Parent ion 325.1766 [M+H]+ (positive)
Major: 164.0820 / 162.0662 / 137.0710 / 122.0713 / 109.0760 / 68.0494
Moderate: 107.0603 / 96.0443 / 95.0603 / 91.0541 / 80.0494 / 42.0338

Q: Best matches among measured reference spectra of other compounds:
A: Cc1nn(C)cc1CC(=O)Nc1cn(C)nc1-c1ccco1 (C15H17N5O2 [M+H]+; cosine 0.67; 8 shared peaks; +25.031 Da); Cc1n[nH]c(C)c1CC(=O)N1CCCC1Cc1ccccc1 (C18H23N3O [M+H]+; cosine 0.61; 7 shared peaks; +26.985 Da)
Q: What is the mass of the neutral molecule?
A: 324.1699
Q: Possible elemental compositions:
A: C9H24N8O3S (+0.4 ppm), C17H20N6O (-1.7 ppm), C19H29ClS (+4.5 ppm); 17 CHNOPSFCl formulas within 5 ppm
Q: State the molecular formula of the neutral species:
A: C17H20N6O
Q: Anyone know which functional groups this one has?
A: amide, pyrrolidine, pyrazole
Q: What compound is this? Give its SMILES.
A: Cc1c(C(=O)N2CC3C4C=CC(C4)C3C2)nnn1-c1cnn(C)c1
Q: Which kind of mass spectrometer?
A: Orbitrap ID-X
Q: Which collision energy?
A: NCE 60%
